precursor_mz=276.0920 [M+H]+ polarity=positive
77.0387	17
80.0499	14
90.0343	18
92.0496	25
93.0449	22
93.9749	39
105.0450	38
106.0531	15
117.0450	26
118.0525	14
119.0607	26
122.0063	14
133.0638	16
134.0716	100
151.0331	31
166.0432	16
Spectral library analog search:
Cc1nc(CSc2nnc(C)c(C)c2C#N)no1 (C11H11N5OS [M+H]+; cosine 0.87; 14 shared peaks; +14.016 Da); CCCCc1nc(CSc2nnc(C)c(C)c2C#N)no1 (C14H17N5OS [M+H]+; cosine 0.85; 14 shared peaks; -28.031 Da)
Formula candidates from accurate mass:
C12H19ClNO2P (+1.9 ppm), C12H13N5OS (+2.3 ppm), C10H18N3O2PS (-3.7 ppm), C11H15ClFN3O2 (+3.8 ppm), C17H10FN3 (-4.2 ppm); 31 CHNOPSFCl formulas within 10 ppm
Assigned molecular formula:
C12H13N5OS
Fragment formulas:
166.0432 C7H8N3S+; 151.0331 C7H7N2S+; 134.0716 C7H8N3+; 117.0450 C7H5N2+; 105.0450 C6H5N2+; 93.0449 C5H5N2+; 92.0496 C6H6N+; 90.0343 C6H4N+
Which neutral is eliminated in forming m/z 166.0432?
C5H6N2O
Connectivity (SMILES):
CCc1nc(CSc2nnc(C)c(C)c2C#N)no1
MS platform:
Bruker timsTOF Pro 2
CE:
60 eV
Collision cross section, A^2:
160.9
